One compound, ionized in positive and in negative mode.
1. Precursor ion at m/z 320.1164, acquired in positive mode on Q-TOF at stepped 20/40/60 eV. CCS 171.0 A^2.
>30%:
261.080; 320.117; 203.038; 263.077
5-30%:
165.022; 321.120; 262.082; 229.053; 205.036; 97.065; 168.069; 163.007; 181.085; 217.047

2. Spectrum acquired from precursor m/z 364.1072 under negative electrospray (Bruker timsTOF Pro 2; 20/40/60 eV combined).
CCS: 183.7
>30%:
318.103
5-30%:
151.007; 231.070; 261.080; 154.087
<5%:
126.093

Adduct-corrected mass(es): 319.1091 from 320.1164 as [M+H]+, 319.1090 from 364.1072 as [M+HCOO]-.
1. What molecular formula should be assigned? C16H18ClN3O2
2. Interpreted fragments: from the [M+H]+ precursor, 261.080 C14H14ClN2O+; 229.053 C13H10ClN2+; 203.038 C11H8ClN2+; 165.022 C8H6ClN2+; 97.065 C6H9O+
3. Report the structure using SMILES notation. CNC(=O)C12CCOCC1CN(c1cc(Cl)ccc1C#N)C2
4. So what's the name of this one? (3aR,7aR)-2-(5-chloro-2-cyanophenyl)-N-methyl-octahydropyrano[3,4-c]pyrrole-7a-carboxamide
